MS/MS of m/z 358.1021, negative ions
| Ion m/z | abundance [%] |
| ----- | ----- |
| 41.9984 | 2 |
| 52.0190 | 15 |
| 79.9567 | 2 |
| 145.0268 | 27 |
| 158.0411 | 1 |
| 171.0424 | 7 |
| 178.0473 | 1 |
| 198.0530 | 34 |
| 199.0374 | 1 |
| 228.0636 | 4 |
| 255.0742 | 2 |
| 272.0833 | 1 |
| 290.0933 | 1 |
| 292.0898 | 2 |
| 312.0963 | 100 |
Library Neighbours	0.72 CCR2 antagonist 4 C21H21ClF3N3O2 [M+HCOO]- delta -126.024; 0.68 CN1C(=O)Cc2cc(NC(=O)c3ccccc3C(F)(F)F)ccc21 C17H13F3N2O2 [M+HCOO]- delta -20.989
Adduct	[M+HCOO]-
Neutral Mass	313.1038
Formula	C14H14F3N3O2
Neutral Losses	CH2O2 (formic acid from the adduct) to 312.0963
Smiles	Cn1c(NCc2cccc(C(F)(F)F)c2)cc(=O)n(C)c1=O
Instrument	Orbitrap ID-X, MSn scans merged into one pseudo-MS2
Collision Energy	stepped or merged NCE 20/40/45/60
